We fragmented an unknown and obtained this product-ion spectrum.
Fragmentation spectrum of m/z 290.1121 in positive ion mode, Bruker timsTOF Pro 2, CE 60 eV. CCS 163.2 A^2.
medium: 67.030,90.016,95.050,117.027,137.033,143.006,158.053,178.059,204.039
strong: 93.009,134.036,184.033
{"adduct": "[M+H]+", "neutral_mass": "289.1038", "precursor_ion": "C12H15F3N3O2+", "fragments": "204.039 C7H5F3N3O+; 178.059 C6H7F3N3+; 95.050 C6H7O+", "formula": "C12H14F3N3O2", "rdbe": "6", "groups": "carboxylic acid; aniline nitrogen; pyrimidine; trifluoromethyl", "smiles": "Cc1nc(NC2CCCC2C(=O)O)cc(C(F)(F)F)n1"}
